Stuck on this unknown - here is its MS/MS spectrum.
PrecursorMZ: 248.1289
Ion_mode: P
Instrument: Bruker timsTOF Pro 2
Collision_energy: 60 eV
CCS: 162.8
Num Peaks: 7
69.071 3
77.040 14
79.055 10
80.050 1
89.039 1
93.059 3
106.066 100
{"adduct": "[M+H]+", "formula": "C14H17NO3", "smiles": "O=C(O)Cc1ccc(NC(=O)C2CCCC2)cc1"}
